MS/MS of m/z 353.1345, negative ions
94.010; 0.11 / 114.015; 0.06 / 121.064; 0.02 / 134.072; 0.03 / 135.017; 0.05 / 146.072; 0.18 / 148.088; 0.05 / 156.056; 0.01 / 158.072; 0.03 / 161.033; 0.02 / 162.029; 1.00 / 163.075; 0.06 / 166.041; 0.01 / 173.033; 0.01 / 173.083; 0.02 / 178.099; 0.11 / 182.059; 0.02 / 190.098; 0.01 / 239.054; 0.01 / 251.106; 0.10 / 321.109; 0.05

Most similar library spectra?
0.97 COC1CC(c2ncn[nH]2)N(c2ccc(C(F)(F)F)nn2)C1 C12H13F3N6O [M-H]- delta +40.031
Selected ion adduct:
[M-H]-
Formulas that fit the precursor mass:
C15H17F3N6O (+0.5 ppm), C12H27ClN6S2 (-2.6 ppm), C17H26N2O2S2 (-5.1 ppm); 77 CHNOPSFCl formulas within 10 ppm
Identify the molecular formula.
C15H17F3N6O
Which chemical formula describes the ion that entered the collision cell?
C15H16F3N6O-
What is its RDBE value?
9
What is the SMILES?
c1cc(C(F)(F)F)nnc1N1CC(OC)CC1c1nc(C2CC2)n[nH]1
Putative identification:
3-[(2S,4R)-2-(3-cyclopropyl-1H-1,2,4-triazol-5-yl)-4-methoxypyrrolidin-1-yl]-6-(trifluoromethyl)pyridazine
MS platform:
Bruker timsTOF Pro 2
Energy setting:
40 eV
Collision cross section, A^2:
182.4
